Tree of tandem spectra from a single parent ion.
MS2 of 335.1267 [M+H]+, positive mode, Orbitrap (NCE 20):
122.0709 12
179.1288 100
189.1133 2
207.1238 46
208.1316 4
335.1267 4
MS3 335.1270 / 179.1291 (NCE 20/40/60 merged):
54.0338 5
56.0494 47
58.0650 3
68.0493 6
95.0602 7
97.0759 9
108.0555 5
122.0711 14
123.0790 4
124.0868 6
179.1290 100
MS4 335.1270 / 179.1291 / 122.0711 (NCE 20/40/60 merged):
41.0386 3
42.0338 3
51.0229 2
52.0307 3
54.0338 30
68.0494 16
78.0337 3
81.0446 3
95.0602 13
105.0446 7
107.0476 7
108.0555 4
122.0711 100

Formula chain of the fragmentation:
C16H20ClN4O2+, minus C7H5ClO2 gives C9H15N4+, minus C3H7N gives C6H8N3+
{"formula": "C16H19ClN4O2", "smiles": "Cc1c(C=NNC(=O)C(C)(C)Oc2ccc(Cl)cc2)cnn1C", "name": "2-(4-chlorophenoxy)-N'-[(1,5-dimethyl-1H-pyrazol-4-yl)methylene]-2-methylpropanohydrazide"}
